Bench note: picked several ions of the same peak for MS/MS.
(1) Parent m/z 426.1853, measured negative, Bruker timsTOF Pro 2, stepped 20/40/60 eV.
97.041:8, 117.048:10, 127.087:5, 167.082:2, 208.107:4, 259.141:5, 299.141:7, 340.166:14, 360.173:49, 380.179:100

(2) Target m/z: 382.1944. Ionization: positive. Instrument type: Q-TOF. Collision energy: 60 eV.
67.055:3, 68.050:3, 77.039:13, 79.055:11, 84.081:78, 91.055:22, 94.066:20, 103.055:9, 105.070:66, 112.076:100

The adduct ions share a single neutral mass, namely 381.1871 from 426.1853 as [M+HCOO]-; 381.1871 from 382.1944 as [M+H]+.
Molecular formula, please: C19H25F2N3O3. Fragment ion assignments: from the [M+HCOO]- precursor, 380.179 C19H24F2N3O3-; 360.173 C19H23FN3O3-; 340.166 C19H22N3O3-; 117.048 C4H6FN2O-; 97.041 C4H5N2O-. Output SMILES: O=C(CNC(=O)C1CCN(C(=O)CCc2ccccc2)CC1)NCC(F)F.
